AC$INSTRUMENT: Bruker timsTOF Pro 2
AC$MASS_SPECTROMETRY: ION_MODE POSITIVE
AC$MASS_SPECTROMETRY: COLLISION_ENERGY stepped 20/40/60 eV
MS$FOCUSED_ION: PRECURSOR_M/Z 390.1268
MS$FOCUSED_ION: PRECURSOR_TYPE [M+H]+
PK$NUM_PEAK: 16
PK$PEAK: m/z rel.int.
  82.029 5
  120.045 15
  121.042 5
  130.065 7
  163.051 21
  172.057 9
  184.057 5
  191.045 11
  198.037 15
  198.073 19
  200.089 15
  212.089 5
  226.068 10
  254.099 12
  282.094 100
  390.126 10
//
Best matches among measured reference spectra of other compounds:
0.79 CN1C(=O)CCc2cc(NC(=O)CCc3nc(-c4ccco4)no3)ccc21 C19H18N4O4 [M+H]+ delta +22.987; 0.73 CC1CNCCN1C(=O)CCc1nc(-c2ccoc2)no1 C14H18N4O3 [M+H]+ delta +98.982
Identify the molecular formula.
C19H17F2N3O4
Fragmentation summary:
254.099 C13H14F2NO2+; 226.068 C11H10F2NO2+; 200.089 C10H12F2NO+; 198.073 C10H10F2NO+; 198.037 C9H6F2NO2+; 191.045 C9H7N2O3+; 172.057 C8H8F2NO+; 163.051 C8H7N2O2+
SMILES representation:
O=C(CCc1nc(-c2ccco2)no1)N1CCCc2cc(OC(F)F)ccc21
Compound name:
1-[6-(difluoromethoxy)-1,2,3,4-tetrahydroquinolin-1-yl]-3-[3-(furan-2-yl)-1,2,4-oxadiazol-5-yl]propan-1-one
